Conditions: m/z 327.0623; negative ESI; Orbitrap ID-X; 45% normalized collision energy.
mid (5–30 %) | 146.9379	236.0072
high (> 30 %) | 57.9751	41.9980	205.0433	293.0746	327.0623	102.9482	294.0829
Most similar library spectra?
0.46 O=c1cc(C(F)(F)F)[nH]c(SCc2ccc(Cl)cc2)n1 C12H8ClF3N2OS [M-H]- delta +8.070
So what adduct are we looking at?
[M-H]-
If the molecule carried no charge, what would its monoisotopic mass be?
328.0704
Formula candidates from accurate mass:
C16H12N2O6 (+0.1 ppm), C9H17F5N2OS2 (-2.0 ppm), C17H16N2OS2 (-2.5 ppm), C11H21ClN2O3S2 (+4.2 ppm); 49 CHNOPSFCl formulas within 5 ppm
Empirical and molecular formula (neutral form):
C17H16N2OS2
Molecular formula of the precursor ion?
C17H15N2OS2-
Major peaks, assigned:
236.0072 C10H8N2OS2-; 205.0433 C10H9N2OS-; 41.9980 CNO-
Any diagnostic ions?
41.9980 = cyanate
Give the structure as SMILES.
O=c1[nH]c(SCc2ccccc2)nc2sc3c(c12)CCCC3
